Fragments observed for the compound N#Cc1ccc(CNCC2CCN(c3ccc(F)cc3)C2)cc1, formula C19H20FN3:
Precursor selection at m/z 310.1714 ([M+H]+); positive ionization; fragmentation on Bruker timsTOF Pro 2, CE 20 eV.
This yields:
116.0499 -> I=2.9 <C8H6N+> / 145.0763 -> I=7.4 <C9H9N2+> / 164.0875 -> I=4.7 <C10H11FN+> / 177.0954 -> I=12.0 <C11H12FN+> / 178.1031 -> I=69.7 <C11H13FN+> / 194.1217 -> I=9.1 <C11H15FN2+> / 310.1721 -> I=100.0 <C19H21FN3+>
